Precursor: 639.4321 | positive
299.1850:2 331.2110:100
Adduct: [2M+Na]+
Neutral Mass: 308.2212
Formula: C16H28N4O2
Name: 1-(cyclopentylmethyl)-N-(2-methoxy-2-methylbutyl)-5-methyl-1H-1,2,3-triazole-4-carboxamide
Smiles: CC(CC)(CNC(=O)c1nnn(CC2CCCC2)c1C)OC
Instrument: Bruker timsTOF Pro 2
Collision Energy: stepped 20/40/60 eV
Ccs: 274.3
